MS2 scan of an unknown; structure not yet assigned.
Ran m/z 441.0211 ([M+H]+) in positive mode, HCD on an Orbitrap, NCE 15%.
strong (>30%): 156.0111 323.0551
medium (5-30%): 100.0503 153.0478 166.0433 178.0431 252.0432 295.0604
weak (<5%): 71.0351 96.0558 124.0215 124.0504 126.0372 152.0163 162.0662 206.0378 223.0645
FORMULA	C13H12N8O4S3
SMILES	O=C(Cn1cnnn1)NC1C(=O)N2C(C(=O)O)=C(CSc3nncs3)CSC12
NAME	Ceftezole
